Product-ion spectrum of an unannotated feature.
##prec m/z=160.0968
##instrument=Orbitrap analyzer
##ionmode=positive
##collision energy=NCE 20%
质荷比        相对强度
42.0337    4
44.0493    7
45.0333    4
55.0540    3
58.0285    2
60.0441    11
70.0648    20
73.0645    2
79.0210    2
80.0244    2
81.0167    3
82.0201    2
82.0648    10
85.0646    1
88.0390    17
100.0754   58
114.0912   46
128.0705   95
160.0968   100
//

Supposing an [M+H]+ ion, M works out to 160.0968 - 1.0073 = 159.0895 Da.
No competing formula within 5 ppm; C7H13NO3 fits at -0.1 ppm with RDBE 2.
My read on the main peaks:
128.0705 C6H10NO2+, loss of methanol (CH4O)
114.0912 C6H12NO+, loss of formic acid (or H2O + CO) (CH2O2)
100.0754 C5H10NO+, loss of acetic acid (C2H4O2)
88.0390 C3H6NO2+, loss of C4H8O
82.0648 C5H8N+, loss of C2H6O3
70.0648 C4H8N+, loss of C3H6O3
60.0441 C2H6NO+, loss of C5H8O2
Answer: C7H13NO3, O(C)C1(C)CN(CC(=O)O)C1
